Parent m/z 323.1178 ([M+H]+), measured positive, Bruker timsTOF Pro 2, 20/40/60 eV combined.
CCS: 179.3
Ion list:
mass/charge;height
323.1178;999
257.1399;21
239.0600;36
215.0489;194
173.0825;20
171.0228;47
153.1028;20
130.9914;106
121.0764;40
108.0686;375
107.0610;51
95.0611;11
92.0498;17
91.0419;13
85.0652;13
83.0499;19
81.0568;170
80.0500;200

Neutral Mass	322.1100
Precursor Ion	C14H19N4O3S+
Fragments	239.0600 C9H11N4O2S+, 215.0489 C8H11N2O3S+, 130.9914 C3H3N2O2S+, 121.0764 C7H9N2+, 108.0686 C6H8N2+, 107.0610 C6H7N2+, 80.0500 C5H6N+
Formula	C14H18N4O3S
Rdbe	8
Groups	sulfonamide; pyridine; pyrazole
Smiles	Cc1cccc(NS(=O)(=O)c2cnn(C3CCOCC3)c2)n1
